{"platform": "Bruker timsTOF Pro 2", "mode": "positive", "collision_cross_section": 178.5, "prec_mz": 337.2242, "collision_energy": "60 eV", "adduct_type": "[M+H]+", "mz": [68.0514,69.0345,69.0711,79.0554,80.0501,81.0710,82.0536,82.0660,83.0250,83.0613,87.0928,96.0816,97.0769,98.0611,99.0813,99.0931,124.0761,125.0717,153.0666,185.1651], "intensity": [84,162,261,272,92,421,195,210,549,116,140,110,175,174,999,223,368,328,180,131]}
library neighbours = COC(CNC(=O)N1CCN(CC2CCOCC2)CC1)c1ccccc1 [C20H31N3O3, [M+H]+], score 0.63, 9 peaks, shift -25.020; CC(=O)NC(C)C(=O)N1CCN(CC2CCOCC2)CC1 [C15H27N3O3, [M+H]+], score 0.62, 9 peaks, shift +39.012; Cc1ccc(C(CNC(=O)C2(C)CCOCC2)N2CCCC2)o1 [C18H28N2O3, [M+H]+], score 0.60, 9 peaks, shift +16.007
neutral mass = 336.2161
formula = C17H28N4O3
fragments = 125.0717 C6H9N2O+; 124.0761 C7H10NO+; 99.0813 C6H11O+; 83.0250 C3H3N2O+; 81.0710 C6H9+
smiles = Cc1noc(CCCC(=O)N2CCN(CC3CCOCC3)CC2)n1
